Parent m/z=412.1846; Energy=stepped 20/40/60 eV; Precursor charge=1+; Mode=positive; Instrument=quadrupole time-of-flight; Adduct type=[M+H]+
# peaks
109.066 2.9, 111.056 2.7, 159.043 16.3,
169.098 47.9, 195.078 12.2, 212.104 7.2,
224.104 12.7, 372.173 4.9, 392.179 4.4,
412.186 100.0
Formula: C20H24F3N3O3
Smiles: CC(C)(CNC(=O)Nc1cc(C2CCOCC2)on1)c1ccc(C(F)(F)F)cc1
